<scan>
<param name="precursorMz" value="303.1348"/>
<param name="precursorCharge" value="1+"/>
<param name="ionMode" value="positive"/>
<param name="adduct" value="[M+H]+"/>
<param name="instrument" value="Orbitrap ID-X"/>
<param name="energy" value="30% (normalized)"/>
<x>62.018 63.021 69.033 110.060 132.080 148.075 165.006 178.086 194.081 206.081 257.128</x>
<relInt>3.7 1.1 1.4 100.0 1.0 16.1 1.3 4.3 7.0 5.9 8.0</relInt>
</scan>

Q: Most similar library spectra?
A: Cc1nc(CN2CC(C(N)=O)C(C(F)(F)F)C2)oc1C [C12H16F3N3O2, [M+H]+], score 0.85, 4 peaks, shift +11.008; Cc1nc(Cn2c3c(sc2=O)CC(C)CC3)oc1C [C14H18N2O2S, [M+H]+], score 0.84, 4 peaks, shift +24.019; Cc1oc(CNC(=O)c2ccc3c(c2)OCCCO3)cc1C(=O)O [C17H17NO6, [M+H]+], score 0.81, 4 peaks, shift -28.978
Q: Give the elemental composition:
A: C16H18N2O4
Q: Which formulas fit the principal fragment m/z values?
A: 257.128 C15H17N2O2+, 148.075 C9H10NO+, 110.060 C6H8NO+
Q: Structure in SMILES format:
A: Cc1nc(CN2CCOc3ccccc3C2C(=O)O)oc1C
